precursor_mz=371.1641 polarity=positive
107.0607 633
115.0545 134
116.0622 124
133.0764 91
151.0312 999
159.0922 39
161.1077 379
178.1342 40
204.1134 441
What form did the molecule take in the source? [M+H]+. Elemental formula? C20H23ClN4O. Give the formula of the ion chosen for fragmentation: C20H24ClN4O+. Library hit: 3-[(1R)-5-chloro-2,3-dihydro-1H-inden-1-yl]-1-[1-(pyridin-2-yl)piperidin-4-yl]urea. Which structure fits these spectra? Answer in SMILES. O=C(NC1CCN(c2ccccn2)CC1)NC1CCc2cc(Cl)ccc21. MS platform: Bruker timsTOF Pro 2. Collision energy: 40 eV. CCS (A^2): 186.7.
